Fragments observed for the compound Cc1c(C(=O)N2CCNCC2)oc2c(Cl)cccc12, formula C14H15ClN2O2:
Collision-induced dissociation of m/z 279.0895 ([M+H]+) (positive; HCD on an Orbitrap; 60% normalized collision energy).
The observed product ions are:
193.005 : 100 = C10H6ClO2+ | 137.015 : 58 = C8H6Cl+ | 102.046 : 41 = C8H6+ | 165.010 : 14 = C9H6ClO+ | 119.049 : 9 | 129.045 : 9 | 149.015 : 9 = C9H6Cl+ | 91.054 : 6
